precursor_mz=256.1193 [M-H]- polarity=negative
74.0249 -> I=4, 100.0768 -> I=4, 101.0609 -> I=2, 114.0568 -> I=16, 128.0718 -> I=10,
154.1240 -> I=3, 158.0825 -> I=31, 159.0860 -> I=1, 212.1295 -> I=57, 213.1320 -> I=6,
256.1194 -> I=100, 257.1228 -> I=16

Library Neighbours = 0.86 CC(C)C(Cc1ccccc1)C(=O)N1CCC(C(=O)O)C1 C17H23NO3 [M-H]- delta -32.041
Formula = C12H19NO5
Fragments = 212.1295 C11H18NO3-; 158.0825 C7H12NO3-; 114.0568 C5H8NO2-
Neutral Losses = CO2 (carbon dioxide) to 212.1295
Groups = carboxylic acid; amide; pyrrolidine
Smiles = O(CC(=O)N1CCC(C(=O)O)C1)CC1CCCO1
Instrument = Bruker timsTOF Pro 2
Collision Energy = 20 eV
Ccs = 161.8
